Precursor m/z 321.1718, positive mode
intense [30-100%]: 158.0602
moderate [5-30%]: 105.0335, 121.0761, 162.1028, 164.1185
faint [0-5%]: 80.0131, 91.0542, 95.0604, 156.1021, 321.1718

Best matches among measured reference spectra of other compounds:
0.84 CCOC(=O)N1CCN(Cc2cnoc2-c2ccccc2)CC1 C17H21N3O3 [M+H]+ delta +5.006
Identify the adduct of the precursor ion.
[M+H]+
State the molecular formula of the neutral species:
C19H20N4O
Give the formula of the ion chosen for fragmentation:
C19H21N4O+
Proposed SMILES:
c1ccc(-c2oncc2CN2CCN(c3ccccn3)CC2)cc1
What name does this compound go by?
1-[(5-PHENYL-1,2-OXAZOL-4-YL)METHYL]-4-(PYRIDIN-2-YL)PIPERAZINE
Which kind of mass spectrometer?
Orbitrap ID-X
Which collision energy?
NCE 30
